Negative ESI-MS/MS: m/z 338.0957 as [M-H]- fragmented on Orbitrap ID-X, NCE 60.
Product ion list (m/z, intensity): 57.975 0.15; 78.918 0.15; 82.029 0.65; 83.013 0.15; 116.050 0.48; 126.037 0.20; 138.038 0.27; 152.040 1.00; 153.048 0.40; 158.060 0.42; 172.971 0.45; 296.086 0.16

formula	C18H17N3O2S
smiles	Cc1onc(-c2ccccc2)c1C(=O)Nc1nc2c(s1)CCCC2
